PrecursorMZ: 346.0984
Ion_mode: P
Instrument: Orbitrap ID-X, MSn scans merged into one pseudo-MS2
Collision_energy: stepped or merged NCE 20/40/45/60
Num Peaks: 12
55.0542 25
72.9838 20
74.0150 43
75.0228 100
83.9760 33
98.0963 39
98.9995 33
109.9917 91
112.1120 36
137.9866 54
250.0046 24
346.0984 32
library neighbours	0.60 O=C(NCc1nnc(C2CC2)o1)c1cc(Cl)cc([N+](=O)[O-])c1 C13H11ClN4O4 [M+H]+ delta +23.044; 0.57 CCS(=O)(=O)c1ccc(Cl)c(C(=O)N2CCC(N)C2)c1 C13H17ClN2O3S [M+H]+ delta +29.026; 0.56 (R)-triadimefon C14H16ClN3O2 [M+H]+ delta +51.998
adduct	[M+H]+
formula	C14H20ClN3O3S
name	clopamide
smiles	CC1CCCC(C)N1NC(=O)c1ccc(Cl)c(S(N)(=O)=O)c1
